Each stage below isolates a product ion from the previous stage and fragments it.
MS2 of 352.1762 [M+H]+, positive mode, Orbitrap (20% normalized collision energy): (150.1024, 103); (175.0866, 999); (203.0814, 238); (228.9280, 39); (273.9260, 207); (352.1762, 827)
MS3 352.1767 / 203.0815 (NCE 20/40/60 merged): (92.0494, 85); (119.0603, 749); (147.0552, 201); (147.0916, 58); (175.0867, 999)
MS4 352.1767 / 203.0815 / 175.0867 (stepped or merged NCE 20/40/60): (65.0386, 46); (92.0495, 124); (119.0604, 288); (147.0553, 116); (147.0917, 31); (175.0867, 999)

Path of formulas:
C19H22N5O2+, minus C8H11N3 gives C11H11N2O2+, minus CO gives C10H11N2O+
Q: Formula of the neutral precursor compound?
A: C19H21N5O2
Q: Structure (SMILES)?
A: CCn1c(=O)n(CC(=O)Nc2cnc(CC3CC3)nc2)c2ccccc21
